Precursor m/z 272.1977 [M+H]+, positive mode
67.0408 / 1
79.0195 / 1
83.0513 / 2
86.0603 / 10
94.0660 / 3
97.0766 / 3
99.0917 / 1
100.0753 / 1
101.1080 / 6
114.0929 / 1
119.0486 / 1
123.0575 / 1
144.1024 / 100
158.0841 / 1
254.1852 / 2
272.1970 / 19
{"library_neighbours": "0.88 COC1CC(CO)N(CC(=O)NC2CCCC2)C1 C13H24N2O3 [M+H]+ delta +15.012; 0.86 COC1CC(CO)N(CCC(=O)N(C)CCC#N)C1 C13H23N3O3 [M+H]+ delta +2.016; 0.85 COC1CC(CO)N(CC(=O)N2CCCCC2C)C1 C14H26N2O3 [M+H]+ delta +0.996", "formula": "C13H25N3O3", "fragments": "144.1024 C7H14NO2+; 101.1080 C5H13N2+; 86.0603 C4H8NO+", "groups": "amide; alcohol; methoxy; tertiary amine; piperazine; pyrrolidine", "smiles": "COC1CC(CO)N(CC(=O)N2CCN(C)CC2)C1", "instrument": "Bruker timsTOF Pro 2", "collision_energy": "stepped 20/40/60 eV", "ccs": "165.4"}
